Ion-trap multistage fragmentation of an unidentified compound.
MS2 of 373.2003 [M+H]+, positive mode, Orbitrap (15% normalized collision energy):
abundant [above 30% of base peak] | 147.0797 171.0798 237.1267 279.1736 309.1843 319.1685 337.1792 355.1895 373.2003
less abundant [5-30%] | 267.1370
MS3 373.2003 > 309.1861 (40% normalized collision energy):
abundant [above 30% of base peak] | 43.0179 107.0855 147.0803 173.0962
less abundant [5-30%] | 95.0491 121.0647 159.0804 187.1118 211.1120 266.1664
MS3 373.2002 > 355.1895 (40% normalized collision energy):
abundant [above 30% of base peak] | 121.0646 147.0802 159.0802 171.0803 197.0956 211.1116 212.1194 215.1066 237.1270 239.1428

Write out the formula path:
C22H29O5+ -(CH4O3)-> C21H25O2+
C22H29O5+ -(H2O)-> C22H27O4+
Which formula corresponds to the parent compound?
C22H28O5
Molecule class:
Hydroxysteroids
Give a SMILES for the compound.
CC1CC2C3CCC4=CC(=O)C=CC4(C)C3C(=O)CC2(C)C1(O)C(=O)CO
Compound:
meprednisone
